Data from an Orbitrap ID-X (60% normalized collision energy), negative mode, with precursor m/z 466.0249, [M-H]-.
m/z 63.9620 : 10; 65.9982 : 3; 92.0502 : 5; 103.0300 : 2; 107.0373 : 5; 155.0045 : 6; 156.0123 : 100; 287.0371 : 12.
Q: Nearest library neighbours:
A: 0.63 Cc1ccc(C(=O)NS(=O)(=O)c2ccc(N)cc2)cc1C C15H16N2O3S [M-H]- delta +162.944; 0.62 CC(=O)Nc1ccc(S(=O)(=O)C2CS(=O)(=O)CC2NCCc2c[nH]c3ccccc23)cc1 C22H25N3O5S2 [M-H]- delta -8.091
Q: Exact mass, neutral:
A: 467.0318
Q: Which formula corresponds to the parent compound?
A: C20H13ClF3N3O3S
Q: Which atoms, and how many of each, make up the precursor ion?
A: C20H12ClF3N3O3S-
Q: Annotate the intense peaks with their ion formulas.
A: 156.0123 C6H6NO2S-, 92.0502 C6H6N-, 63.9620 O2S-
Q: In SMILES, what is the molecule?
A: N#Cc1cc(NS(=O)(=O)c2ccc(N)cc2)ccc1Oc1ccc(Cl)c(C(F)(F)F)c1
Q: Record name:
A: Lp-PLA2-IN-3
